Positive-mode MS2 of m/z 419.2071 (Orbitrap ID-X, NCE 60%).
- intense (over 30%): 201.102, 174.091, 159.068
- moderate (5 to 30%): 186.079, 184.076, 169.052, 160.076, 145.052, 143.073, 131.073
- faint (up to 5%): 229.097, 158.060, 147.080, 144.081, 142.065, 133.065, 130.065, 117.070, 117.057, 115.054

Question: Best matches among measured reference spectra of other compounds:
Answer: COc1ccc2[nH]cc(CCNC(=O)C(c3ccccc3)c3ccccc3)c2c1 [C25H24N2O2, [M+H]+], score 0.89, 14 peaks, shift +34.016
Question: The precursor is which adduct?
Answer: [M+H]+
Question: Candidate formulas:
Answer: C21H30ClF3N2O (-0.1 ppm), C16H36ClFN4OS2 (-1.2 ppm), C24H26N4O3 (-1.6 ppm), C21H35FO3S2 (-3.2 ppm), C18H32Cl2N6O (-3.9 ppm); 62 CHNOPSFCl formulas within 5 ppm
Question: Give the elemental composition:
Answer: C24H26N4O3
Question: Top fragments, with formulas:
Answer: 201.102 C12H13N2O+, 186.079 C11H10N2O+, 184.076 C12H10NO+, 174.091 C11H12NO+, 160.076 C10H10NO+, 159.068 C10H9NO+, 143.073 C10H9N+, 131.073 C9H9N+
Question: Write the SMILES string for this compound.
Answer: c1(OC)ccc2[nH]cc(CCNC(=O)Cc3c(-c4ccc(OC)cc4)n[nH]c3C)c2c1
